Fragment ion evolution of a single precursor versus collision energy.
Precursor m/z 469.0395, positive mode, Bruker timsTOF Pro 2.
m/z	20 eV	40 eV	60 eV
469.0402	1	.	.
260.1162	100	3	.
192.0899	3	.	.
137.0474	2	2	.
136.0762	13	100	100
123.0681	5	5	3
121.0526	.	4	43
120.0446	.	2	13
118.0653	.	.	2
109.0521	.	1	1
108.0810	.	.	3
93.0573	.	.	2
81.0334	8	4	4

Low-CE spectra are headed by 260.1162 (C14H16N2O3+); high-CE spectra are headed by 136.0762 (C8H10NO+).
- Ion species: [M+H]+
- Assign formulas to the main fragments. 260.1162 C14H16N2O3+; 136.0762 C8H10NO+; 120.0446 C7H6NO+
- Elemental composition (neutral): C20H18Cl2N2O5S
- What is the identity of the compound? N-[(furan-2-yl)methyl]-2-[N-(2-methoxyphenyl)-2,5-dichlorobenzenesulfonamido]acetamide
- Deduced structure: COc1ccccc1N(CC(=O)NCc1ccco1)S(=O)(=O)c1cc(Cl)ccc1Cl
